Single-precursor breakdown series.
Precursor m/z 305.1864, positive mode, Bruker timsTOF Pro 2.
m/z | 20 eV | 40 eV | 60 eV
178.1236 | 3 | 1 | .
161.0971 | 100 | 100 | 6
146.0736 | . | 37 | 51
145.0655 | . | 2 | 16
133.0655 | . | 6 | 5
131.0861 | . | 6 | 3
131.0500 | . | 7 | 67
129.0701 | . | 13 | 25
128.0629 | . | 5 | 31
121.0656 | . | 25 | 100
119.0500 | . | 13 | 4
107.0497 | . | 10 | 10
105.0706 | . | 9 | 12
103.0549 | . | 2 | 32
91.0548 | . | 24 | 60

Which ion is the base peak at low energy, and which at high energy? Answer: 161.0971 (C11H13O+) and 121.0656 (C8H9O+), respectively.
Q: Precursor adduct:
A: [M+H]+
Q: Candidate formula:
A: C17H24N2O3
Q: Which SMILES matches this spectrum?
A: COc1ccc(C(NC(=O)NC2(CO)CCC2)C2CC2)cc1
